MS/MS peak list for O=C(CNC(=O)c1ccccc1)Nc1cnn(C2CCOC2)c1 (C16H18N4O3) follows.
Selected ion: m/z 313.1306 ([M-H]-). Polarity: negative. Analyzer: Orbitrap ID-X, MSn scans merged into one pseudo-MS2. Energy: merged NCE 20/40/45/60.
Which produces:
41.998=7.5 [CNO-]
81.033=3.7 [C3H3N3-]
83.025=2.2 [C3H3N2O-]
108.020=39.8 [C4H2N3O-]
116.051=71.4 [C8H6N-]
120.045=5.2 [C7H6NO-]
132.045=5.8 [C8H6NO-]
134.061=4.1 [C8H8NO-]
160.040=86.7 [C9H6NO2-]
163.064=3.3
215.069=2.4
235.082=2.6 [C10H11N4O3-]
313.131=100.0 [C16H17N4O3-]
